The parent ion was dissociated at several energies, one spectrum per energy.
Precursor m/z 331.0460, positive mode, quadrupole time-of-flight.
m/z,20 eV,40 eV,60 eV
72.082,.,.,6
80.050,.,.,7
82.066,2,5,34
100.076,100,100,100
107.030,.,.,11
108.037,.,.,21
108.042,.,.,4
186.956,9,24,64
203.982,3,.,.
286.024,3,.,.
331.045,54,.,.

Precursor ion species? [M+H]+
What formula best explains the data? C13H16BrFN2O2
Q: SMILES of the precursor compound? CC1OCCNC1C(=O)NCc1ccc(F)cc1Br
What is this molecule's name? (2R,3S)-N-[(2-bromo-4-fluorophenyl)methyl]-2-methylmorpholine-3-carboxamide
